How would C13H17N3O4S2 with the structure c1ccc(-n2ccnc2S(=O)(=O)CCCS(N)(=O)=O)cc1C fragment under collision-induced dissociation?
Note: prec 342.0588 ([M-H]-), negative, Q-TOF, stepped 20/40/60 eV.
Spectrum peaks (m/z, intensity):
m/z: 157.0767, 221.0390, 106.0657, 342.0586, 130.0659
I: 100, 32, 25, 7, 3
